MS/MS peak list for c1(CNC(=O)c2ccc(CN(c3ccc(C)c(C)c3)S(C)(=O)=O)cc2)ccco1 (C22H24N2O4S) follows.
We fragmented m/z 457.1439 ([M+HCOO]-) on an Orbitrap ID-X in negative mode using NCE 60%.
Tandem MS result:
198.0586;23.6 = C9H12NO2S-
78.9852;7.2
44.9977;100.0
